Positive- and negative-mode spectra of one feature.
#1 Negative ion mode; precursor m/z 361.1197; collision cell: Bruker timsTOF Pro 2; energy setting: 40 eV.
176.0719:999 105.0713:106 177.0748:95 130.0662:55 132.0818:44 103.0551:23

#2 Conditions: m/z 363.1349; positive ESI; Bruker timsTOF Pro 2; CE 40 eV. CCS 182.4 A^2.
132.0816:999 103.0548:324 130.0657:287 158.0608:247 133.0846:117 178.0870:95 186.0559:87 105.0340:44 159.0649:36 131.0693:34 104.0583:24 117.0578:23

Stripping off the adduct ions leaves 362.1270 from 361.1197 as [M-H]-, 362.1276 from 363.1349 as [M+H]+.
{"formula": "C21H18N2O4", "fragments": "from the [M-H]- precursor, 176.0719 C10H10NO2-; 132.0818 C9H10N-; 130.0662 C9H8N-; 105.0713 C8H9-", "smiles": "O=C(O)C1Cc2ccccc2CN1C(=O)Cc1coc(-c2ccccc2)n1"}
